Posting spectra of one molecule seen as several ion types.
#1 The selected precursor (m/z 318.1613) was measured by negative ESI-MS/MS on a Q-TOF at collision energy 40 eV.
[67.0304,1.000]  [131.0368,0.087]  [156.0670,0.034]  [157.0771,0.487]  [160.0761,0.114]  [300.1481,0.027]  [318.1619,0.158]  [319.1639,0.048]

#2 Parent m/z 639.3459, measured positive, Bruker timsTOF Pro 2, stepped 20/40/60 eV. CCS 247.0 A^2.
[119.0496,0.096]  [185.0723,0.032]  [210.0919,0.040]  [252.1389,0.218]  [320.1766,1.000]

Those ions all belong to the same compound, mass 319.1686 from 318.1613 as [M-H]-; 319.1693 from 639.3459 as [2M+H]+.
1. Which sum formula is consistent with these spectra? C20H21N3O
2. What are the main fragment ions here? from the [M-H]- precursor, 160.0761 C10H10NO-; 157.0771 C10H9N2-; 156.0670 C10H8N2-; 131.0368 C8H5NO-; 67.0304 C3H3N2-
3. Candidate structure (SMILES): CCCc1ccccc1NC(=O)c1cccc(Cn2ccnc2)c1
4. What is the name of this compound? 3-[(1H-imidazol-1-yl)methyl]-N-(2-propylphenyl)benzamide
